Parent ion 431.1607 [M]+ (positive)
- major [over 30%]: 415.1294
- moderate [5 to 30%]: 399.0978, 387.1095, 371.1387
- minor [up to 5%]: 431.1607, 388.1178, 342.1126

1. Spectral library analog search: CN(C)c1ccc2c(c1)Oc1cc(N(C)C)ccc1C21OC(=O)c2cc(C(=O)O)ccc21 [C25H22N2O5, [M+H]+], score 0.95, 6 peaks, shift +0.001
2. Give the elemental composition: C25H23N2O5+
3. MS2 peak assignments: 415.1294 C24H19N2O5+; 388.1178 C23H18NO5+; 387.1095 C23H17NO5+; 371.1387 C23H19N2O3+; 342.1126 C22H16NO3+
4. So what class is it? 1-benzopyrans
5. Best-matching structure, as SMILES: C[N+](C)=c1ccc2c(-c3ccc(C(=O)O)cc3C(=O)O)c3ccc(N(C)C)cc3oc-2c1
6. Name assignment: 5-carboxy methylrhodamine
7. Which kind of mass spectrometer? Orbitrap ID-X
8. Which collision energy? NCE 75%
